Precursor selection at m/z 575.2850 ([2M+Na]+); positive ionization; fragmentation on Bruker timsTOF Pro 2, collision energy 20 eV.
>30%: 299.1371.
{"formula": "C15H20N2O3"}
